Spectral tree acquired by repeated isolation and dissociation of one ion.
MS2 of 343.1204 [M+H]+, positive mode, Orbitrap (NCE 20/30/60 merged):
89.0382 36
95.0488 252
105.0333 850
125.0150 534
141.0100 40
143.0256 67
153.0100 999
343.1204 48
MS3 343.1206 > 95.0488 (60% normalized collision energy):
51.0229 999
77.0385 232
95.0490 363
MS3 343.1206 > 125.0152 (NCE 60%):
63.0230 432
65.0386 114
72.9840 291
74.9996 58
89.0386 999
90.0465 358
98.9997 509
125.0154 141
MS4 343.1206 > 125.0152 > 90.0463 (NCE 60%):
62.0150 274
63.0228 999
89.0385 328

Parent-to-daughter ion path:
C19H20ClN2O2+ -(C12H14N2O2)-> C7H6Cl+ -(Cl)-> C7H6+
Formula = C19H19ClN2O2
Smiles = c1cc(C)c(C(=O)N2CCN(C(=O)c3ccccc3)CC2)cc1Cl
